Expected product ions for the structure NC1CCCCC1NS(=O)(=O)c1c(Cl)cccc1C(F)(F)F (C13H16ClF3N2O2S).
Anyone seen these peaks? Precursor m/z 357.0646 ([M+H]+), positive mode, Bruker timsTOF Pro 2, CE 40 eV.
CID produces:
strong [30-100%] at m/z 81.071,98.097,175.984,178.988,219.964,242.950.
medium [5-30%] at m/z 77.039,79.055,96.082,151.990,199.957,204.952,239.970.
weak [0-5%] at m/z 112.077,135.995,137.987,226.955,271.977,340.037.
